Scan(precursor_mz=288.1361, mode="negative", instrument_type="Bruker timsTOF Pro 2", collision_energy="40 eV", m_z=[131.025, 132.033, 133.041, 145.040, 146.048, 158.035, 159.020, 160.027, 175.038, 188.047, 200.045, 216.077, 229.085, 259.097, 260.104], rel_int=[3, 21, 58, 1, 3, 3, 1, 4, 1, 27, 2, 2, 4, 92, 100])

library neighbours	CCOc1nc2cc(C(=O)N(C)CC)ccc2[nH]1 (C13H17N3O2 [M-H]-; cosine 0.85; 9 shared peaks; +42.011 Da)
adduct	[M-H]-
formula	C15H19N3O3
fragments	260.104 C13H14N3O3-; 259.097 C13H13N3O3-; 188.047 C9H6N3O2-; 133.041 C7H5N2O-; 132.033 C7H4N2O-
smiles	CCOc1nc2ccc(C(=O)NCC3CCCO3)cc2[nH]1
